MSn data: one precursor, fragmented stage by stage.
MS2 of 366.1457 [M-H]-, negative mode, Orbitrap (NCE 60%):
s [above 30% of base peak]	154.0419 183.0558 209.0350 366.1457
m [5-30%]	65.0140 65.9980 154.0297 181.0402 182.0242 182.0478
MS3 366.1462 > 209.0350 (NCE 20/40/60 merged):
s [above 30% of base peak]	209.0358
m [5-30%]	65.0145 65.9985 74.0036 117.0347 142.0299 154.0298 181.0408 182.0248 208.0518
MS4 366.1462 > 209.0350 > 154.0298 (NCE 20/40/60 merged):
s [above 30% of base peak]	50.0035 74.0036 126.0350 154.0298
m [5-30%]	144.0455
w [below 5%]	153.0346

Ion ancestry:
C20H20N3O4- -(C8H15NO2)-> C12H5N2O2- -(C2HNO)-> C10H4NO-
Q: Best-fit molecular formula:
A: C20H21N3O4
Q: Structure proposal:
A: O=C(c1cn[nH]c1-c1cc2ccccc2o1)N1CCOC2(CCCOC2)C1
